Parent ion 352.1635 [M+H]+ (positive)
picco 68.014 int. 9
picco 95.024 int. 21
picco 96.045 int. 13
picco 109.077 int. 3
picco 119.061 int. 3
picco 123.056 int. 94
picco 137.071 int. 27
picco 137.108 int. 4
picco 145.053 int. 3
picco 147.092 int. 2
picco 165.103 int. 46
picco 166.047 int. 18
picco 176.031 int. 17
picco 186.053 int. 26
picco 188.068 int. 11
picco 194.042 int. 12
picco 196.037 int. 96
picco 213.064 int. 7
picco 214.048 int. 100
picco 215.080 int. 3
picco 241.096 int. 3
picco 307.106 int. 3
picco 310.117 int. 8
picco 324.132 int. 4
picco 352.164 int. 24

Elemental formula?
C18H20F3N3O
Which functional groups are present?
amide, benzene ring, pyrazole, trifluoromethyl
Translate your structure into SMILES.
CCn1cc(C(=O)N2CCc3c2cccc3C(F)(F)F)c(C(C)C)n1
Instrument:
Bruker timsTOF Pro 2
Which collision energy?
40 eV
Collision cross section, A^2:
186.2
